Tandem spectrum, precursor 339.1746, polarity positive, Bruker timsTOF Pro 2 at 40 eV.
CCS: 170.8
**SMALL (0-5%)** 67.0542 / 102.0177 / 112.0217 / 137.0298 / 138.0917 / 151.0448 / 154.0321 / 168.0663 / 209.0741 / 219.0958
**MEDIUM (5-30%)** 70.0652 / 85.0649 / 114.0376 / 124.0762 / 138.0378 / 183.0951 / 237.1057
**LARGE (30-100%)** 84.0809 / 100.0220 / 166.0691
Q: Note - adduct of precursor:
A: [M+H]+
Q: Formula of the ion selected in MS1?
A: C17H27N2O3S+
Q: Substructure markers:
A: 84.0809 = tetrahydropyridinium (piperidine type)
Q: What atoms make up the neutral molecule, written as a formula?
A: C17H26N2O3S
Q: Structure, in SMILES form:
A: Cc1csc(C2CCCCN2C(=O)CCOCC2CCCO2)n1
